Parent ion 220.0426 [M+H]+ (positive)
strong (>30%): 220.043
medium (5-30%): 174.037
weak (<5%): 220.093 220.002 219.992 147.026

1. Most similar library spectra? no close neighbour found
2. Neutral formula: C11H9NO2S
3. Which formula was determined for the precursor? C11H10NO2S+
4. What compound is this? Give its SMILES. O=C(O)Cc1scnc1-c1ccccc1
5. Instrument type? Orbitrap ID-X
6. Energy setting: NCE 20
